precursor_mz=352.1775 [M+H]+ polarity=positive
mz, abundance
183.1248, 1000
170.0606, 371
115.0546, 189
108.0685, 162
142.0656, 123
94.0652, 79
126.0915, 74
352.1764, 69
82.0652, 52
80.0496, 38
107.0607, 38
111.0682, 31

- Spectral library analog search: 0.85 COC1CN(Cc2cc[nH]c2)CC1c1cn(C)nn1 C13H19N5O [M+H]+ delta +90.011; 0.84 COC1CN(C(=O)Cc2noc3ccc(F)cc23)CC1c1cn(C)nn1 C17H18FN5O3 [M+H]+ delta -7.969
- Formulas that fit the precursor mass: C19H21N5O2 (+2.0 ppm), C14H22ClN9 (+4.4 ppm), C13H25F4NO5 (+9.5 ppm); 40 CHNOPSFCl formulas within 10 ppm
- Molecular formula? C19H21N5O2
- Name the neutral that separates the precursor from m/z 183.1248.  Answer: C11H7NO
- Structure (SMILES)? COC1CN(C(=O)c2c[nH]cc2-c2ccccc2)CC1c1cn(C)nn1
- Instrument: Bruker timsTOF Pro 2
- Collision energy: 20/40/60 eV combined
- CCS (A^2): 183.1
